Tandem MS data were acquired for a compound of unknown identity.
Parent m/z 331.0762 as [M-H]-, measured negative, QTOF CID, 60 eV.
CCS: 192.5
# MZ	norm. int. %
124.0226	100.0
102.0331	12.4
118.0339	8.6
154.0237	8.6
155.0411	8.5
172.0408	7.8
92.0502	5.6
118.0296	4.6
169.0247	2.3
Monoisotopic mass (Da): 332.0831
What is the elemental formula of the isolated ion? C16H15N2O4S-
Which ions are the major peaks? 172.0408 C10H6NO2-, 124.0226 C6H6NS-, 118.0296 C7H4NO-, 102.0331 C7H4N-
m/z 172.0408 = C10H6NO2-
Which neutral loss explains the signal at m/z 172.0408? C6H9NO2S
Give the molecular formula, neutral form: C16H16N2O4S
Degree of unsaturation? 10
Functional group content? carboxylic acid, amide, methoxy, benzene ring, thiazole
Tentative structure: COc1cc(CNC(=O)c2csc(C3CC3)n2)ccc1C(=O)O
